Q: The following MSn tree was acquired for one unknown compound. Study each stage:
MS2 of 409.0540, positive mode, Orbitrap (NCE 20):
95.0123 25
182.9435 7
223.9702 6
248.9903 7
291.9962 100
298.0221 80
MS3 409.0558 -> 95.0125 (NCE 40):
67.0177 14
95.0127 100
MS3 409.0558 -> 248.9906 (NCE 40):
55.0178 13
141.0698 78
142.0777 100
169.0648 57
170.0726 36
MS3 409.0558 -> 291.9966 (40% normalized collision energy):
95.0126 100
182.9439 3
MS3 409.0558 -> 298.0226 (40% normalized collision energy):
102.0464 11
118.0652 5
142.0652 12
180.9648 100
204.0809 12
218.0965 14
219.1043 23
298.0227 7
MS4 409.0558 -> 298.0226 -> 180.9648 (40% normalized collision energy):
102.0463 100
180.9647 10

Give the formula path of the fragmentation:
C21H18BrN2O2+ -(C16H15BrN2)-> C5H3O2+
C21H18BrN2O2+ -(C8H7N)-> C13H11BrNO2+
C21H18BrN2O2+ -(C5H5NO2)-> C16H13BrN+ -(C8H7N)-> C8H6Br+
adduct	[M+H]+
formula	C21H17BrN2O2
smiles	O=C(NCC(c1ccc(Br)cc1)c1c[nH]c2ccccc12)c1ccco1
